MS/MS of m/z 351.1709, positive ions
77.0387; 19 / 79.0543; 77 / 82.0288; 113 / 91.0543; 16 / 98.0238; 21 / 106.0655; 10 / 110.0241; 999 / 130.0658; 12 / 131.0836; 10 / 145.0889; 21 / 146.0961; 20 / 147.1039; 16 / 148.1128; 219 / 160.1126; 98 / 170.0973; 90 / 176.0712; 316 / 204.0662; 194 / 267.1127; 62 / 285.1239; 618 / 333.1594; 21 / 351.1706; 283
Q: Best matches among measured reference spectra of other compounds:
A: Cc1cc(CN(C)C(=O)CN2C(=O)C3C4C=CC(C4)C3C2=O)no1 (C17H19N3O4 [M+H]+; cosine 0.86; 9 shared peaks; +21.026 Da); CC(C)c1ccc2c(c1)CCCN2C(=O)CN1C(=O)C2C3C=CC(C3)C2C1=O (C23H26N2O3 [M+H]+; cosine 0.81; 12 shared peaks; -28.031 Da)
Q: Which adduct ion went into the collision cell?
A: [M+H]+
Q: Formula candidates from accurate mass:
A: C13H24ClFN6O2 (+0.8 ppm), C21H22N2O3 (+1.7 ppm), C18H32Cl2S (+9.8 ppm); 58 CHNOPSFCl formulas within 10 ppm
Q: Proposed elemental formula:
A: C21H22N2O3
Q: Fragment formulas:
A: 285.1239 C16H17N2O3+, 204.0662 C11H10NO3+, 176.0712 C10H10NO2+, 170.0973 C12H12N+, 160.1126 C11H14N+, 148.1128 C10H14N+, 110.0241 C5H4NO2+, 82.0288 C4H4NO+
Q: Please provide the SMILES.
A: O=C(CN1C(=O)C2C3C=CC(C3)C2C1=O)Nc1cccc2c1CCCC2
Q: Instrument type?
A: Bruker timsTOF Pro 2
Q: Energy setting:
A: stepped 20/40/60 eV
Q: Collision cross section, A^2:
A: 181.0
